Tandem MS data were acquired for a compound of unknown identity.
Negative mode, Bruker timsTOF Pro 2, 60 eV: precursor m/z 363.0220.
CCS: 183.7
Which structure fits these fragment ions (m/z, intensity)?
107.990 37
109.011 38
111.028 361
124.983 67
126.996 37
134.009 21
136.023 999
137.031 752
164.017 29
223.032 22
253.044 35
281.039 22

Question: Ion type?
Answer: [M-H]-
Question: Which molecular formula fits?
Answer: C16H13ClN2O4S
Question: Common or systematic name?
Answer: N-{3-carbamoyl-4H,5H,6H-cyclopenta[b]thiophen-2-yl}-7-chloro-1,3-dioxaindane-5-carboxamide
Question: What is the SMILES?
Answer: NC(=O)c1c(NC(=O)c2cc(Cl)c3c(c2)OCO3)sc2c1CCC2
